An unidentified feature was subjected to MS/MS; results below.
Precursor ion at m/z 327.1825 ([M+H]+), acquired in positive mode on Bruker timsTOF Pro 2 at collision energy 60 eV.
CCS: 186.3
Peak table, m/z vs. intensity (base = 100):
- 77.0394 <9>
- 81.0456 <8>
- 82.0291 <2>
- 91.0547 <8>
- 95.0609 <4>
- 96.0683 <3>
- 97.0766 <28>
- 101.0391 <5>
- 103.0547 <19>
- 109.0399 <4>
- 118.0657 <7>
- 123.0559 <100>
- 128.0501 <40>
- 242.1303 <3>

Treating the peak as [M+H]+ leaves a neutral of 327.1825 - 1.0073 = 326.1752 Da.
At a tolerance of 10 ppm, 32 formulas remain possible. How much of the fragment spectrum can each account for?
C15H23FN4O3 -0.6 ppm, 75%
C16H27N2O3P -2.2 ppm, 79%
C18H22N4O2 +2.9 ppm, 93%
C11H19FN10O +7.6 ppm, 93%
Candidate C18H22N4O2 preferred (+2.9 ppm, RDBE 10); candidates such as C11H19FN10O achieve the same coverage only with more heteroatom kinds.
Top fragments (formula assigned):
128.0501 C9H6N+, loss of C9H17N3O2
123.0559 C6H7N2O+, loss of C12H16N2O
118.0657 C8H8N+, loss of C10H15N3O2
103.0547 C8H7+, loss of C10H16N4O2
101.0391 C8H5+, loss of C10H18N4O2
97.0766 C5H9N2+, loss of C13H14N2O2
91.0547 C7H7+, loss of C11H16N4O2; benzyl/tropylium
81.0456 C4H5N2+, loss of C14H18N2O2
77.0394 C6H5+, loss of C12H18N4O2; phenyl
Fragment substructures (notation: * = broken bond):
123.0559 *C(=O)c1cc(C)nn1C
118.0657 *NC(*)Cc1ccccc1
103.0547 *C(*)Cc1ccccc1
101.0391 *C(*)Cc1ccccc1
Verdict: Cc1cc(C(=O)NC(Cc2ccccc2)C(=O)NC2CC2)n(C)n1 (formula C18H22N4O2).
